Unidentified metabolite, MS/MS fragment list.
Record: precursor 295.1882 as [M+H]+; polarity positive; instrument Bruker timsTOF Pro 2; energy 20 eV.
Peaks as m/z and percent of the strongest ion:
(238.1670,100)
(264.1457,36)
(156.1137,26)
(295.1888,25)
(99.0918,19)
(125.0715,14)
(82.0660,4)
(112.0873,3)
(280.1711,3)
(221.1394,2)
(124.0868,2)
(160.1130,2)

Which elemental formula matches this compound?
C13H22N6O2
Annotated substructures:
amide, tertiary amine, urea, pyrrolidine, pyrazole
Resolved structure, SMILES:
CNC(=O)NC1CCN(CC(=O)Nc2cc(C)nn2C)C1
